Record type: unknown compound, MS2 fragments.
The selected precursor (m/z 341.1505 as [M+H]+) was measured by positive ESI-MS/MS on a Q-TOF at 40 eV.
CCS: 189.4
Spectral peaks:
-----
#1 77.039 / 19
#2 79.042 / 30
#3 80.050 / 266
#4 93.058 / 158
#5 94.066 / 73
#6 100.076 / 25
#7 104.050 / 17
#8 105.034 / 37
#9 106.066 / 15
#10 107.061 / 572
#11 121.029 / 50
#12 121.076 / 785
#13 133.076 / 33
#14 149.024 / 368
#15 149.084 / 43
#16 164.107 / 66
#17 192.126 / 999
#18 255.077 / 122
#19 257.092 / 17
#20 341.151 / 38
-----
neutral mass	340.1423
precursor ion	C19H21N2O4+
fragments	255.077 C14H11N2O3+, 192.126 C11H16N2O+, 149.024 C8H5O3+, 121.076 C7H9N2+, 107.061 C6H7N2+, 94.066 C6H8N+, 93.058 C6H7N+, 80.050 C5H6N+
diagnostic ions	105.034 = benzoyl
formula	C19H20N2O4
rdbe	11
groups	carboxylic acid; amide; benzene ring; pyridine
smiles	O=C(O)c1ccc(C(=O)N(Cc2ccncc2)CC2CCCO2)cc1
name	4-{[(oxolan-2-yl)methyl][(pyridin-4-yl)methyl]carbamoyl}benzoic acid
